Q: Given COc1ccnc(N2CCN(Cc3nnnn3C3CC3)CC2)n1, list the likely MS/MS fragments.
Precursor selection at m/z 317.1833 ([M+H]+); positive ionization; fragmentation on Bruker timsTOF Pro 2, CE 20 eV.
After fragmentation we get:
126.067/2
152.082/8
178.098/6
207.125/100
317.183/7
CCS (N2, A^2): 171.0
